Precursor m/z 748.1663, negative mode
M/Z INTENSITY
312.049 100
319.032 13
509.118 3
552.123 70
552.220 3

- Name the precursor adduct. [M+HCOO]-
- What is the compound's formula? C25H34N7O13PS
- Name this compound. Inarigivir soproxil
- Structure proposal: c1(=O)ccn(C2OC(CO)C(OP(=O)(OCC3OC(n4cnc5c(N)ncnc54)CC3O)SCOC(=O)OC(C)C)C2OC)c(=O)[nH]1
- MS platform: Orbitrap ID-X
- Collision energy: 15% (normalized)
